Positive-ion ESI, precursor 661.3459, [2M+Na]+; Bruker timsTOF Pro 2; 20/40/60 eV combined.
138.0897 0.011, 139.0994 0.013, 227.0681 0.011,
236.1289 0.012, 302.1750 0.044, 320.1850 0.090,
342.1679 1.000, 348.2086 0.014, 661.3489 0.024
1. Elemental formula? C18H25NO4
2. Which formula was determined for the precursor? C36H50N2NaO8+
3. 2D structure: O=C(COc1cccc2c1OC(C)(C)C2)N(C)CC1(CO)CC1
